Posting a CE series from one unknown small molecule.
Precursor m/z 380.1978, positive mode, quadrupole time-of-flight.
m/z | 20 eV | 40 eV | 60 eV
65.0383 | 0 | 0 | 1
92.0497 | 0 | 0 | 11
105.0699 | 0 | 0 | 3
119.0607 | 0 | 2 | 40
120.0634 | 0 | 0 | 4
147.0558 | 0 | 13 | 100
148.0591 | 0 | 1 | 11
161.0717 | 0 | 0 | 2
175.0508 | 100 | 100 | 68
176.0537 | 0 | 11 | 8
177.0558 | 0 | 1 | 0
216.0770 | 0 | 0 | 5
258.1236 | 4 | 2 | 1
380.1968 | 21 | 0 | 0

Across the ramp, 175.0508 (C9H7N2O2+) is the base peak at the low end and 147.0558 (C8H7N2O+) at the high end.
{"adduct": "[M+H]+", "fragments": "175.0508 C9H7N2O2+; 147.0558 C8H7N2O+; 119.0607 C7H7N2+; 92.0497 C6H6N+", "formula": "C22H25N3O3", "smiles": "c1ccc(C)c(OC2CCN(C(=O)c3ccc4c(c3)[nH]c(=O)n4C)CC2)c1C"}
